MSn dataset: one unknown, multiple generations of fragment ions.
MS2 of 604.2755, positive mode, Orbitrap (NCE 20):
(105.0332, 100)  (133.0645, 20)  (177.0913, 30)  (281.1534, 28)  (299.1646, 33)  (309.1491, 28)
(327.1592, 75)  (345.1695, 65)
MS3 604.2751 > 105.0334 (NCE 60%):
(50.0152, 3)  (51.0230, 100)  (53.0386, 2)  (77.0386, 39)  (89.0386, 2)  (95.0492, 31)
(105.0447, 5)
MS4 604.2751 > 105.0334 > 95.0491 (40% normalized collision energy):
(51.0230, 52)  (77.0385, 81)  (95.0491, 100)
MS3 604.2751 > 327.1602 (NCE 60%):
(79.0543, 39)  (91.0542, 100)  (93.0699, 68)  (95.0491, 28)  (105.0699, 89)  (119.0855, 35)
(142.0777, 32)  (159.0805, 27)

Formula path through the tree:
C31H42NO11+ -(C24H37NO10)-> C7H5O+
C31H42NO11+ -(C11H19NO7)-> C20H23O4+
- Precursor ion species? [M+NH4]+
- Composition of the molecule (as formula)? C31H38O11
- Compound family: Diterpenoids
- Give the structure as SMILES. CC(=O)OC1C(=O)C2(C)C(O)CC3OCC3(OC(C)=O)C2C(OC(=O)c2ccccc2)C2(O)CC(O)C(C)=C1C2(C)C
- Name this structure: Baccatin III
